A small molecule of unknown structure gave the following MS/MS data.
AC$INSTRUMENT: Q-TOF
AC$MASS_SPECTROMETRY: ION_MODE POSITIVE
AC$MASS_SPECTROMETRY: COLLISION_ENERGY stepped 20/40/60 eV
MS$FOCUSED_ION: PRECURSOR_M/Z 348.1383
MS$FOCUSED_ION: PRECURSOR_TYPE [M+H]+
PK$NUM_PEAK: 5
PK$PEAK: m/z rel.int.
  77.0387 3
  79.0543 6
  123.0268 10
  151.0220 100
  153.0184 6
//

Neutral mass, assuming [M+H]+: 348.1383 - 1.0073 = 347.1310 Da.
Elemental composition C17H21N3O3S (+1.9 ppm, RDBE 9), picked from 71 formulas within 10 ppm.
Breaking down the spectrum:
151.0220 C8H7OS+, loss of C9H15N3O2
123.0268 C7H7S+, loss of C10H15N3O3
79.0543 C6H7+, loss of C11H15N3O3S
Fragment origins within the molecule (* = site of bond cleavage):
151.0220 *C(=O)c1ccc(SC)cc1
123.0268 *c1ccc(SC)cc1
79.0543 *c1ccc(*)cc1
So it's CSc1ccc(C(=O)N2CCOCC2c2noc(C(C)C)n2)cc1, which fits C17H21N3O3S.
